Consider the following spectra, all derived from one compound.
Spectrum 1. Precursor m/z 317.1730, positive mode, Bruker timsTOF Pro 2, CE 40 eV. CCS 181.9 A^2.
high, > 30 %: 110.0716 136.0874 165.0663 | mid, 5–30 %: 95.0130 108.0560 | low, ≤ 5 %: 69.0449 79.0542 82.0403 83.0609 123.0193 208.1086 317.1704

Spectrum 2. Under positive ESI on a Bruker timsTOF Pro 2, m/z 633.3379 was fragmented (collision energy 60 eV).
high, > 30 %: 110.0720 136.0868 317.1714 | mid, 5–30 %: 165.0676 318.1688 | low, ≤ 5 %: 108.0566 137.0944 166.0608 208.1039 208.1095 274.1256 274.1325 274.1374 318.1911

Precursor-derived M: 316.1657 from 317.1730 as [M+H]+; 316.1653 from 633.3379 as [2M+H]+.
{"formula": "C15H20N6O2", "fragments": "from the [M+H]+ precursor, 165.0663 C8H9N2O2+; 136.0874 C7H10N3+; 110.0716 C5H8N3+; 108.0560 C5H6N3+; 82.0403 C3H4N3+", "smiles": "C(C)Cn1nc(C(=O)NC(C)c2nnc3n2CCC3)ccc1=O"}
